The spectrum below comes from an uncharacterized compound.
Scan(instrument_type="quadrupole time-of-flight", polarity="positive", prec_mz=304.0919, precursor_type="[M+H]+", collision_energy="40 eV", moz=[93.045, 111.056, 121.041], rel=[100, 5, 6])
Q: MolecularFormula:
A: C15H14FN3OS
Q: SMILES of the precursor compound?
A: Cc1cnc(C(=O)N2CCCSc3ccc(F)cc32)cn1
